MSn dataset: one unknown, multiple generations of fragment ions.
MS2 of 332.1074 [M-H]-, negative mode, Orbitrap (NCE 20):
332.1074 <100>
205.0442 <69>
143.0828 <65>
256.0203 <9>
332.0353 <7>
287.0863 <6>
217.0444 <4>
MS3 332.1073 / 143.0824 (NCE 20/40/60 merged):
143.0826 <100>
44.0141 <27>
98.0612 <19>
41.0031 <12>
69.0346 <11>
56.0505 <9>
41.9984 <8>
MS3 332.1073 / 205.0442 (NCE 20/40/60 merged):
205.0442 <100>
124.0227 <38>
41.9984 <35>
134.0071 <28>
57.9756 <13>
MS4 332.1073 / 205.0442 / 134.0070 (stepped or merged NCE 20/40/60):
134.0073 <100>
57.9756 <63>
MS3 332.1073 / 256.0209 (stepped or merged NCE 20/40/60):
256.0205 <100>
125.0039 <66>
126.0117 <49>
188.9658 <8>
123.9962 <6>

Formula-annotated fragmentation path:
C16H18N3O3S-, minus C10H7NOS gives C6H11N2O2-
C16H18N3O3S-, minus C6H9NO2 gives C10H9N2OS-, minus C3H5NO gives C7H4NS-
FORMULA	C16H19N3O3S
SMILES	NC(=O)C1(O)CCN(C(=O)CCc2nc3ccccc3s2)CC1
